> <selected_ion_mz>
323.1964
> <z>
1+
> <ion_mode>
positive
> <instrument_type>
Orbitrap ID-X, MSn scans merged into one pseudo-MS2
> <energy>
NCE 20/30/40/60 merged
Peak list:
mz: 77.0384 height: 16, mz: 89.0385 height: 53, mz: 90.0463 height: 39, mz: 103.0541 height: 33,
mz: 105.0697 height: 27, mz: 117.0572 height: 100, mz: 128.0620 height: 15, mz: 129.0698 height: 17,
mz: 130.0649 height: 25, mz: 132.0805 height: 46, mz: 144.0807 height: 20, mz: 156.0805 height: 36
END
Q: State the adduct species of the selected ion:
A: [M+H]+
Q: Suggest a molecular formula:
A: C17H26N2O4
Q: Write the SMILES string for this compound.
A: COCC(O)CN(CCO)CC(O)Cn1ccc2ccccc21
Q: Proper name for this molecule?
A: 1-[(2-HYDROXY-3-METHOXYPROPYL)(2-HYDROXYETHYL)AMINO]-3-(1H-INDOL-1-YL)PROPAN-2-OL
